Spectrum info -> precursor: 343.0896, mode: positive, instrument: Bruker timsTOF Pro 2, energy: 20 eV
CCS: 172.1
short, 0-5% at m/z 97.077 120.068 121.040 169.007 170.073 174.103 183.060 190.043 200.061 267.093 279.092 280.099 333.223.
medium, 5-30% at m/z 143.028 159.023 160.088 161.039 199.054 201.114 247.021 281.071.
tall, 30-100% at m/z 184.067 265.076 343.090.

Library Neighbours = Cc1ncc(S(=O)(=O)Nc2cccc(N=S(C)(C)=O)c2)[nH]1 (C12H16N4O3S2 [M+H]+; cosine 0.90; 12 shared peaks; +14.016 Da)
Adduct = [M+H]+
Candidate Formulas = C20H16ClFO2 (+0.1 ppm), C13H18N4O3S2 (+0.9 ppm), C15H17Cl2FN4 (+2.6 ppm), C21H11FN2O2 (+5.5 ppm), C23H12F2O (-9.6 ppm); 106 CHNOPSFCl formulas within 10 ppm
Formula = C13H18N4O3S2
Fragments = 247.021 C8H11N2O3S2+, 184.067 C8H12N2OS+, 183.060 C8H11N2OS+, 159.023 C5H7N2O2S+, 143.028 C5H7N2OS+
Smiles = S(=O)(=O)(Nc1cccc(N=S(C)(C)=O)c1)c1cn(C)c(C)n1
